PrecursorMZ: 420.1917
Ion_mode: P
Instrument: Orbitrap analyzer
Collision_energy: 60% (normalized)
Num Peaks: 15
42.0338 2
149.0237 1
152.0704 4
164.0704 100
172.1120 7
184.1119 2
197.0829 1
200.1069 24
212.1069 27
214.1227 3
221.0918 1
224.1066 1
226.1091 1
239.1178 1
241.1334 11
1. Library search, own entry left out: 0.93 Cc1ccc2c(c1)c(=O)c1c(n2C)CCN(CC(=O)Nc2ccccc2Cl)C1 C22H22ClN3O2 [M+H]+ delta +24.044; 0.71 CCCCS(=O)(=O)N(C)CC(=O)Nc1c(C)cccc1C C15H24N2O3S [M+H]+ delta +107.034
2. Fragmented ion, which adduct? [M+H]+
3. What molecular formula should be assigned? C24H25N3O4
4. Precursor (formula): C24H26N3O4+
5. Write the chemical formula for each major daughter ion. 241.1334 C15H17N2O+, 212.1069 C14H14NO+, 200.1069 C13H14NO+, 172.1120 C12H14N+, 164.0704 C9H10NO2+
6. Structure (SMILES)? Cc1cc(C)c2[nH]c3c(c(=O)c2c1)CN(CC(=O)Nc1ccc2c(c1)OCCO2)CC3
